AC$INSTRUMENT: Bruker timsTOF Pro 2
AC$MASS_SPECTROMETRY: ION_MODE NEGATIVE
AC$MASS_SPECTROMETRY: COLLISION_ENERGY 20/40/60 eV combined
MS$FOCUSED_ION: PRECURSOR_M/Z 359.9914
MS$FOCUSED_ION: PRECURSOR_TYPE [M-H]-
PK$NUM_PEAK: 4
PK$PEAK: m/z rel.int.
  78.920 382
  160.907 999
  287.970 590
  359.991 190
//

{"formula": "C13H16BrNO4S", "smiles": "O=C(O)CCN(C(=O)c1ccc(Br)s1)C1CCOCC1"}
